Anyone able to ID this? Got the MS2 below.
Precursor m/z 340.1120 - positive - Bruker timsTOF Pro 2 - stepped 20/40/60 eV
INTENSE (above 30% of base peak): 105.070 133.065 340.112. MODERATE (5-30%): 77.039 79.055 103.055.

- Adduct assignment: [M+H]+
- Which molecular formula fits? C18H17N3O2S
- What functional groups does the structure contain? amide; methoxy; benzene ring
- Which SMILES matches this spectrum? COc1cccc(-c2nsc(NC(=O)c3cc(C)ccc3C)n2)c1
- Structure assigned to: N-[3-(3-methoxyphenyl)-1,2,4-thiadiazol-5-yl]-2,5-dimethylbenzamide
